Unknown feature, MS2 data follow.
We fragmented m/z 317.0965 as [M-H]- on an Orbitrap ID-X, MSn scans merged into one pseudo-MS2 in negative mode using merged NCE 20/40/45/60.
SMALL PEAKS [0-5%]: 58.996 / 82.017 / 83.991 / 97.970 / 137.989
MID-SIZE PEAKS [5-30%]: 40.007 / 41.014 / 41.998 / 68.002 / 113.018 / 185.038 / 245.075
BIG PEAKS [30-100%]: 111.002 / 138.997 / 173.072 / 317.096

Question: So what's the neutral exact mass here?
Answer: 318.1038
Question: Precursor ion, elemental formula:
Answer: C16H17N2O3S-
Question: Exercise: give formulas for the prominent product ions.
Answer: 245.075 C13H13N2OS-; 138.997 C5H3N2OS-; 111.002 C4H3N2S-
Question: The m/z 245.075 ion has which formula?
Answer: C13H13N2OS-
Question: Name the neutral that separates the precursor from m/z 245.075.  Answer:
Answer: C3H4O2
Question: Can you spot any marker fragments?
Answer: 41.998 = cyanate
Question: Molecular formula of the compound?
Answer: C16H18N2O3S
Question: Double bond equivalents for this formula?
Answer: 9
Question: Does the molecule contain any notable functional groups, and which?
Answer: ester, amide, benzene ring, thiazole
Question: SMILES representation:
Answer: CCOC(=O)c1sc(NC(=O)CCc2ccccc2)nc1C
